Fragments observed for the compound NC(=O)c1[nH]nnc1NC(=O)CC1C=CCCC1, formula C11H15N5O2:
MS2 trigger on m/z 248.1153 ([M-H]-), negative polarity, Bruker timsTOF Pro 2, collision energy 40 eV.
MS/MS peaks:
82.017;48 83.036;999 126.042;332 135.056;44 138.093;51 163.087;490 205.110;109
CCS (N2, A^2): 158.7
